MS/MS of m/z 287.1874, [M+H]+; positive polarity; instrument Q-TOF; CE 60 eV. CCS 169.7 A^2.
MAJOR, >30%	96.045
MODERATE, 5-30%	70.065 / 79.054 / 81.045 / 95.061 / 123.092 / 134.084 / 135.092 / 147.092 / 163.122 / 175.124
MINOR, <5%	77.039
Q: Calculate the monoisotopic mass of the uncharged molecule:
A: 286.1794
Q: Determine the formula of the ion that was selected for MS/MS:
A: C16H23N4O+
Q: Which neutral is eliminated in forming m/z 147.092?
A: C7H12N2O
Q: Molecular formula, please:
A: C16H22N4O
Q: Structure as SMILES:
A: Cc1cnc(CN2CCCC2c2nc3c([nH]2)CCCC3)o1
